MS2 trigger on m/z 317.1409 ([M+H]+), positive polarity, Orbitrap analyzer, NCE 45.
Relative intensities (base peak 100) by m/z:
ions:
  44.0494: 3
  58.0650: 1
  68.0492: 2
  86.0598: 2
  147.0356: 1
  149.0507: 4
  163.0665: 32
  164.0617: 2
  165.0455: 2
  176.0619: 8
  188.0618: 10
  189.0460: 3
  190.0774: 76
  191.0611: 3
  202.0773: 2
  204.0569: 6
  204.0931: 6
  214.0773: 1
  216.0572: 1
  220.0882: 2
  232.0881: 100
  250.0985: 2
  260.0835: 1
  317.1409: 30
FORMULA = C16H17FN4O2
SMILES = O=C(NC1CC1)C1CN(c2ncnc3ccc(F)cc23)CCO1
